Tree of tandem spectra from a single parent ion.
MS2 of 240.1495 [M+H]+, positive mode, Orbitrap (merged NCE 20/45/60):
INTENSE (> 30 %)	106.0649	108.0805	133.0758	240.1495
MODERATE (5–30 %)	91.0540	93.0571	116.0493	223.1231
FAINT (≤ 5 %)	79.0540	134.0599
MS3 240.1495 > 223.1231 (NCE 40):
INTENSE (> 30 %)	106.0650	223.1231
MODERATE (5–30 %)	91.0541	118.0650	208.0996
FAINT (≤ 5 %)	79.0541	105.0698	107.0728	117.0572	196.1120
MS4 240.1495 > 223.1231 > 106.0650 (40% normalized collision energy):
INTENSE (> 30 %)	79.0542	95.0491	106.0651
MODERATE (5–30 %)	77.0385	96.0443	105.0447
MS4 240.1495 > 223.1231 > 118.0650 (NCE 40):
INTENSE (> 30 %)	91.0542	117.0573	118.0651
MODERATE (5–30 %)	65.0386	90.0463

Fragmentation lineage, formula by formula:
C15H18N3+ -(H3N)-> C15H15N2+ -(C8H7N)-> C7H8N+
C15H18N3+ -(H3N)-> C15H15N2+ -(C7H7N)-> C8H8N+
Formula: C15H17N3
Smiles: Cc1ccccc1N=C(N)Nc1ccccc1C
Name: 1,3-Di-o-tolylguanidine
